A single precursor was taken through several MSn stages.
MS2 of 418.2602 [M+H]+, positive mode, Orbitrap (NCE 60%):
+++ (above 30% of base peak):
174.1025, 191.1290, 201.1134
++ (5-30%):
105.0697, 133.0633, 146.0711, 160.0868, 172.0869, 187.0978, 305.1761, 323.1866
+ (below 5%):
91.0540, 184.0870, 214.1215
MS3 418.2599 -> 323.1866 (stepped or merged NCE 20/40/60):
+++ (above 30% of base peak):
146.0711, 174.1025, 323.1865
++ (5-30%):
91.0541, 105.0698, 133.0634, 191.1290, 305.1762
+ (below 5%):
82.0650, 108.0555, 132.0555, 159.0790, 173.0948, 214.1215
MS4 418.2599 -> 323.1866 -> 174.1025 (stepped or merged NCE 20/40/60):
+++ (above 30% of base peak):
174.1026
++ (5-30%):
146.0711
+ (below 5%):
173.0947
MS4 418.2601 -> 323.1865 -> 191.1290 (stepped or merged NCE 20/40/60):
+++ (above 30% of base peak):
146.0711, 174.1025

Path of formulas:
C25H32N5O+ -(C6H9N)-> C19H23N4O+ -(C9H11NO)-> C10H12N3+
C25H32N5O+ -(C6H9N)-> C19H23N4O+ -(C9H8O)-> C10H15N4+
Q: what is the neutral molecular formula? C25H31N5O
What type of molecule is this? Organoheterocyclic compounds / Piperidines
Suggested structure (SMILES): O=C(CCc1ccccc1)N1CCCC2(C1)Nc1cccnc1N=C2NC1CCCC1
